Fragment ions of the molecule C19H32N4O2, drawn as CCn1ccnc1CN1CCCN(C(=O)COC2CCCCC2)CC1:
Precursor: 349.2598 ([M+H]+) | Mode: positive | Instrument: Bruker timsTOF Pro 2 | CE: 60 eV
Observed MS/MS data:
    70.0651/7% [C4H8N+]
    81.0450/65% [C4H5N2+]
    82.0651/4% [C5H8N+]
    83.0860/15% [C6H11+]
    84.0809/5% [C5H10N+]
    100.0756/7% [C5H10NO+]
    109.0765/100% [C6H9N2+]
    112.0759/12% [C6H10NO+]
    112.1000/8% [C6H12N2+]
    116.0707/3% [C5H10NO2+]
    128.0708/22% [C6H10NO2+]
    210.1492/15% [C12H20NO2+]
CCS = 185.8
